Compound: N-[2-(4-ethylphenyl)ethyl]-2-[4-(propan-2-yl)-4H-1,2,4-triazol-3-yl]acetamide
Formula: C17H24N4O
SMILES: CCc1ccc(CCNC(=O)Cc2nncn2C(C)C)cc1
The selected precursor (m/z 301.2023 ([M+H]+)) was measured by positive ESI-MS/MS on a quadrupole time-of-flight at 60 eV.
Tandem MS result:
MZ:
105.071 91.055 79.055 77.040 103.055 82.041 133.102 117.071
Rel. Int.:
1000 204 201 183 179 132 82 40
Collision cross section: 174.9
